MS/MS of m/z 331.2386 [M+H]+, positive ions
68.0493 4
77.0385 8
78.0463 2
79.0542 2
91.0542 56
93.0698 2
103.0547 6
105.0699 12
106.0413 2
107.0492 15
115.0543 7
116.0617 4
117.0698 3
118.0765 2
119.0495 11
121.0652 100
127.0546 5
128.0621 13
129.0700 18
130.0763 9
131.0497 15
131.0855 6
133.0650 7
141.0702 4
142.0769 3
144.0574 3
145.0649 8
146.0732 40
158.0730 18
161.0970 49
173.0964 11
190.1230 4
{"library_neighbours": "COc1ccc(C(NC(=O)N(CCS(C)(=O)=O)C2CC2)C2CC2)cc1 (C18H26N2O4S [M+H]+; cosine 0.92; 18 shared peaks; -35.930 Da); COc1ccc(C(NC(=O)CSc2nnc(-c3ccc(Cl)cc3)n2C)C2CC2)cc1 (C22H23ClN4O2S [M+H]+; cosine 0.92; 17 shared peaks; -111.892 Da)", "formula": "C20H30N2O2", "precursor_ion": "C20H31N2O2+", "smiles": "C1CCN(CCC(=O)NC2CCCCC2)C1c1cccc(OC)c1", "instrument": "Bruker timsTOF Pro 2", "collision_energy": "60 eV", "ccs": "184.7"}
